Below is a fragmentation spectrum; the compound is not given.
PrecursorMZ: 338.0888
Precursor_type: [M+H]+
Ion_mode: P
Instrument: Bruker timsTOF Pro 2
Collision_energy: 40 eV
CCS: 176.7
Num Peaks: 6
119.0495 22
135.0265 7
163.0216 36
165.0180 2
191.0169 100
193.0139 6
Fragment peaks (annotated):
191.0169 C10H7O2S+; 163.0216 C9H7OS+; 135.0265 C8H7S+
What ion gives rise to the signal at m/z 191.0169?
C10H7O2S+
Which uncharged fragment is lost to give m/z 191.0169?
C6H13NOS
Which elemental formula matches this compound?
C16H19NO3S2
What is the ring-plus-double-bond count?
8
Report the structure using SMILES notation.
Cc1ccc(-c2ccc(C(=O)N3CCS(=O)C(C)(C)C3)s2)o1
